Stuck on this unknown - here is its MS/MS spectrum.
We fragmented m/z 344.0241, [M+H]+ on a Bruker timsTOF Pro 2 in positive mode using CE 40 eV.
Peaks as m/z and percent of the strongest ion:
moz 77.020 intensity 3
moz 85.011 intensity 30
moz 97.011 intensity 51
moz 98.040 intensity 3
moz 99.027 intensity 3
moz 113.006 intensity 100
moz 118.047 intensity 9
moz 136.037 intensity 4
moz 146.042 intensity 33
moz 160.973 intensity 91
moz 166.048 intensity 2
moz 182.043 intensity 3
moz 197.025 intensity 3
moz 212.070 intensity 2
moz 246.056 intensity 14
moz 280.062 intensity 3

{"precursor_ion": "C11H13F3NO4S2+", "formula": "C11H12F3NO4S2", "groups": "carboxylic acid; sulfonamide; pyrrolidine; thiophene; trifluoromethyl", "smiles": "Cc1ccc(S(=O)(=O)N2CCC(C(=O)O)(C(F)(F)F)C2)s1"}
